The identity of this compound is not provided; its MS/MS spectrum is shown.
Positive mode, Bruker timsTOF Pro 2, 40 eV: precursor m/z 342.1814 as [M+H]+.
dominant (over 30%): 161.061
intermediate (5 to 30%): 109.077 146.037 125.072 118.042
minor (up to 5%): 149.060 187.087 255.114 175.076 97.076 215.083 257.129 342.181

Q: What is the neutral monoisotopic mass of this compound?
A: 341.1739
Q: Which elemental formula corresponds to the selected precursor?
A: C19H24N3O3+
Q: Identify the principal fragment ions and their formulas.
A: 161.061 C10H9O2+, 125.072 C6H9N2O+, 109.077 C6H9N2+
Q: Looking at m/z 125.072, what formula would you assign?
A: C6H9N2O+
Q: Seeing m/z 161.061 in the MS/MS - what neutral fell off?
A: C9H15N3O
Q: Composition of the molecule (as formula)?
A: C19H23N3O3
Q: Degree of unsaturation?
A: 10
Q: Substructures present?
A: methoxy, secondary amine, benzene ring, furan, pyrazole
Q: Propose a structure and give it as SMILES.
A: COc1ccc2oc(CNC3CCOC3c3cn(C)nc3C)cc2c1
Q: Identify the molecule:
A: (2R,3S)-2-(1,3-dimethyl-1H-pyrazol-4-yl)-N-[(5-methoxy-1-benzofuran-2-yl)methyl]oxolan-3-amine
